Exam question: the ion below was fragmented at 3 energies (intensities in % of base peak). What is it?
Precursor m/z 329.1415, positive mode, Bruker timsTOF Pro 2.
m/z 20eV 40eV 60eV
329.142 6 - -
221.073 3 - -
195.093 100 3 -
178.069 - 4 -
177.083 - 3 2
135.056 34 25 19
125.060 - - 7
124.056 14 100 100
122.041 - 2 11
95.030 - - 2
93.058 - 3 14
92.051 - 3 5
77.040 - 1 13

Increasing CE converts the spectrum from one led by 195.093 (C10H12FN2O+) to one led by 124.056 (C7H7FN+).
How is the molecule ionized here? [M+H]+
Neutral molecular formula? C17H17FN4O2
Molecular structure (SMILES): O=C(NCc1cccnc1)NC1CCN(c2ccccc2F)C1=O
Common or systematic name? 3-[1-(2-fluorophenyl)-2-oxopyrrolidin-3-yl]-1-[(pyridin-3-yl)methyl]urea
